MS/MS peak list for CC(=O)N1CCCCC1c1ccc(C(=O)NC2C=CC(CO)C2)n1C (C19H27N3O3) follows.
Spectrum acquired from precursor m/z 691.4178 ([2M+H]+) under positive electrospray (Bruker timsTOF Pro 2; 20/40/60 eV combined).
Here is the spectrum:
79.055 3 = C6H7+, 84.081 33 = C5H10N+, 125.071 59 = C6H9N2O+, 126.092 71 = C7H12NO+, 148.111 3 = C10H14N+, 221.130 100 = C12H17N2O2+, 346.211 57 = C19H28N3O3+
CCS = 256.9
